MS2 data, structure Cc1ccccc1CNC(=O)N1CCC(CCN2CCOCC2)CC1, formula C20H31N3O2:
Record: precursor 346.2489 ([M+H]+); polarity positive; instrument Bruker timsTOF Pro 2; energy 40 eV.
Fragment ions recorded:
|m/z|I(rel)|assignment|
|-----|-----|-----|
|95.086|0.03|C7H11+|
|100.076|0.10|C5H10NO+|
|105.070|0.49|C8H9+|
|112.112|1.00|C7H14N+|
|138.092|0.03|C8H12NO+|
|223.144|0.02|C12H19N2O2+|
|225.160|0.47|C12H21N2O2+|
